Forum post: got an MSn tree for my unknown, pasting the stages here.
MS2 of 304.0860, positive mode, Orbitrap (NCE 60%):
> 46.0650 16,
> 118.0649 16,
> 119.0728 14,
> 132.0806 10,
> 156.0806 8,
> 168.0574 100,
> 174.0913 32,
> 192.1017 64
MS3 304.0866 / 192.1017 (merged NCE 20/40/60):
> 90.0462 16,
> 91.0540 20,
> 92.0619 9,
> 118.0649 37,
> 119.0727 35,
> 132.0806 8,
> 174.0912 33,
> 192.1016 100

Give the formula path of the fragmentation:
C14H20Cl2NO2+, minus C3H6Cl2 gives C11H14NO2+
Which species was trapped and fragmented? [M+H]+. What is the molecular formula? C14H19Cl2NO2. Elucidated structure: O=C(O)CCCc1ccc(N(CCCl)CCCl)cc1. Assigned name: chlorambucil.
